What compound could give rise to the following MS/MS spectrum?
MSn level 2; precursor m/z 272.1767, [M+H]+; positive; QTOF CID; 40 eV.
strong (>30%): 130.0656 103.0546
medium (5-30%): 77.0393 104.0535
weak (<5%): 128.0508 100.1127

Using [M+H]+, the arithmetic 272.1767 - 1.0073 gives 271.1694 Da for M.
Filtering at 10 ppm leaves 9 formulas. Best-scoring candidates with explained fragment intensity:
C13H22FN3O2 -0.7 ppm, 6%
C16H21N3O +3.5 ppm, 96%
C13H25N3OS -8.9 ppm, 9%
C9H18FN9 +9.2 ppm, 39%
Best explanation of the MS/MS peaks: C16H21N3O (+3.5 ppm, RDBE 8).
Fragment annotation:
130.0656 C9H8N+, loss of C7H14N2O
103.0546 C8H7+, loss of C8H15N3O
77.0393 C6H5+, loss of C10H17N3O; phenyl
Substructure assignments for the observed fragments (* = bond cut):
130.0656 *C(C)c1cccc(C#N)c1
103.0546 *c1cccc(C(*)C)c1
77.0393 *c1cccc(*)c1
Formula C16H21N3O - structure C(C=C)C(CC)NC(=O)NC(C)c1cccc(C#N)c1.
